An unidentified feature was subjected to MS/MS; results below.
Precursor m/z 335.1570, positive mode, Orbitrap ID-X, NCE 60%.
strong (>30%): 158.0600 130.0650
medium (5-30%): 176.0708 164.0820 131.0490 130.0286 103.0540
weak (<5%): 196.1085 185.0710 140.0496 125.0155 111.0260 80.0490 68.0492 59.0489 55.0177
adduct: [M+H]+
formula: C18H20F2N2O2
smiles: Cc1c(C(=O)NC2CCC(C(F)F)CC2)[nH]c(=O)c2ccccc12
